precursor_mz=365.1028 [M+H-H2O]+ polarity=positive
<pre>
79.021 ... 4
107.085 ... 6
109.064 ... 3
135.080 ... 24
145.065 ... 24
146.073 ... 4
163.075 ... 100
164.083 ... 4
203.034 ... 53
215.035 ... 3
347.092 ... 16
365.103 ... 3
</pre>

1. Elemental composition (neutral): C21H18O7
2. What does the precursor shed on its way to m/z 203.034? C10H10O2
3. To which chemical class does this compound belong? Phenylpropanoids and polyketides > Coumarins and derivatives > Furanocoumarins
4. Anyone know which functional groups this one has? lactone; benzene ring; furan; epoxide
5. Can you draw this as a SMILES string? CC1=CC(CC2(C)OC2COc2c3occc3cc3ccc(=O)oc23)OC1=O
6. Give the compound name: 2',3'-Epoxyindicolactone
7. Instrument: Orbitrap ID-X
8. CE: 20% (normalized)
